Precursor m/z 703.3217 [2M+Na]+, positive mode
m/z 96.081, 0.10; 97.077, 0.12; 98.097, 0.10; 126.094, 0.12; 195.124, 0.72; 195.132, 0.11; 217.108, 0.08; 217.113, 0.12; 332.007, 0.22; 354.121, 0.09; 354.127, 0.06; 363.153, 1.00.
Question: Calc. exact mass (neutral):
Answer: 340.1648
Question: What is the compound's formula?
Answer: C17H20N6O2
Question: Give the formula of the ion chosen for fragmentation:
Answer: C34H40N12NaO4+
Question: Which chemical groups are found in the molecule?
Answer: alcohol; tertiary amine; benzene ring; piperidine
Question: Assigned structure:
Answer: c1cccc(-c2noc(CN3CCCC(O)(Cn4ccnn4)C3)n2)c1
Question: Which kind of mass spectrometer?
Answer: Bruker timsTOF Pro 2
Question: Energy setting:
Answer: 60 eV
Question: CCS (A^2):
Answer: 245.6
